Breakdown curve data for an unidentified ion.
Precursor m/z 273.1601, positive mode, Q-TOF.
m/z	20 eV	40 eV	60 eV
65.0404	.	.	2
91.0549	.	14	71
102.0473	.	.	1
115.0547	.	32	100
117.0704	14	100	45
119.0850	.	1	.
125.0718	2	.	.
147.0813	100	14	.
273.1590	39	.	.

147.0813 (C10H11O+) is most intense at low collision energy but is overtaken by 115.0547 (C9H7+) at high collision energy.
1. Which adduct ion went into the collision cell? [M+H]+
2. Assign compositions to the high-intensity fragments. 147.0813 C10H11O+, 117.0704 C9H9+, 115.0547 C9H7+, 91.0549 C7H7+
3. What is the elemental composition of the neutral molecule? C16H20N2O2
4. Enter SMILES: N#CCC1(O)CCN(Cc2cccc3c2CCOC3)C1
